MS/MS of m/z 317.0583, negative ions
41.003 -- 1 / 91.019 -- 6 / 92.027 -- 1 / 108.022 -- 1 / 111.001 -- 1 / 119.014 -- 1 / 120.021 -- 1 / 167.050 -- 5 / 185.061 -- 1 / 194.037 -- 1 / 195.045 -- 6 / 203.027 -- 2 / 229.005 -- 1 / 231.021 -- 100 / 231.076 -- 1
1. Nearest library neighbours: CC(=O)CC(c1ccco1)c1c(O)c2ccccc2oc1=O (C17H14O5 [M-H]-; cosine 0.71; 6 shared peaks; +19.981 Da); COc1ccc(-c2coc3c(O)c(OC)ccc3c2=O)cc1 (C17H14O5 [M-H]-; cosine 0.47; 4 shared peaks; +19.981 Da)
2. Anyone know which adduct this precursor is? [M-H]-
3. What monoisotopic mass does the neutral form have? 318.0659
4. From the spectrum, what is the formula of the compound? C17H15ClO4
5. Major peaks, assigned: 231.021 C13H8ClO2-, 195.045 C13H7O2-, 167.050 C12H7O-, 91.019 C6H3O-
6. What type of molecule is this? Benzophenones
7. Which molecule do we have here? Fenofibric acid
8. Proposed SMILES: CC(C)(Oc1ccc(C(=O)c2ccc(Cl)cc2)cc1)C(=O)O
9. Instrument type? Orbitrap ID-X
10. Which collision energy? 60% (normalized)
